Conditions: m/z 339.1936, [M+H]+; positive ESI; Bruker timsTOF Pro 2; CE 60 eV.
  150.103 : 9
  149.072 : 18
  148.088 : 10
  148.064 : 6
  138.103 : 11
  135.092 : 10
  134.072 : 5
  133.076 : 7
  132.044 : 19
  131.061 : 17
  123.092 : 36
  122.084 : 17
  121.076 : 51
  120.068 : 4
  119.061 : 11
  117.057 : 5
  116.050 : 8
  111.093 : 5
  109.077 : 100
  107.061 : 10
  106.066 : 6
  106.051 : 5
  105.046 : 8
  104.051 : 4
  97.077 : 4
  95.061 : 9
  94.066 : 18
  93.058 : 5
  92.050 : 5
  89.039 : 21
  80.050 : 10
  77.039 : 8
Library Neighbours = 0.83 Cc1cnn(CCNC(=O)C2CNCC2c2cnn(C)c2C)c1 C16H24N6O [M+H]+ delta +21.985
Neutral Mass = 338.1855
Formula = C18H22N6O
Smiles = Cc1c(C2CNCC2c2nc(-c3ccc(CN)cc3)no2)cnn1C
Name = rac-1-(4-{5-[(3R,4S)-4-(1,5-dimethyl-1H-pyrazol-4-yl)pyrrolidin-3-yl]-1,2,4-oxadiazol-3-yl}phenyl)methanamine
